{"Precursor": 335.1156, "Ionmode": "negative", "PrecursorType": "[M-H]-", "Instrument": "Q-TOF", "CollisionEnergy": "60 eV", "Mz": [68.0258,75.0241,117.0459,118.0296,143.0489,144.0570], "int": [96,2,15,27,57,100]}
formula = C18H16N4O3
smiles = c1ncn(-c2ccc(C(=O)Nc3ccc(C(=O)OCC)cc3)cc2)n1
